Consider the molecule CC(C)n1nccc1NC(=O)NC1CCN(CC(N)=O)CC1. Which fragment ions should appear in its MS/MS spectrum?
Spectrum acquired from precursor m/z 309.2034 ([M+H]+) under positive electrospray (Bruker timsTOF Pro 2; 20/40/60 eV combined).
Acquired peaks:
84.0558=0.28; 96.0812=0.20; 110.0354=0.74; 139.0873=0.85; 141.1027=0.33; 152.0824=0.54; 158.1295=1.00; 184.1086=0.40
Collision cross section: 177.0
